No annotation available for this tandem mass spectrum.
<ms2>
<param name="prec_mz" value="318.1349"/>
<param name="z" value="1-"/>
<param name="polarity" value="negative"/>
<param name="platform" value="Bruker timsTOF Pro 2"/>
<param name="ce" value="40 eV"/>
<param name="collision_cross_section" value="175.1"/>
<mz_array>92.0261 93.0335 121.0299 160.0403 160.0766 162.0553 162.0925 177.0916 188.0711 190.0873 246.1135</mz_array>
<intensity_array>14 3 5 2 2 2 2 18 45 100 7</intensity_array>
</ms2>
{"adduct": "[M-H]-", "neutral_mass": "319.1420", "precursor_ion": "C17H20NO5-", "fragments": "190.0873 C11H12NO2-; 188.0711 C11H10NO2-; 177.0916 C11H13O2-", "formula": "C17H21NO5", "rdbe": "8", "groups": "carboxylic acid, amide, benzene ring, pyrrolidine", "smiles": "O=C(O)C1CCCN1C(=O)c1cccc(OCC2CCCO2)c1"}
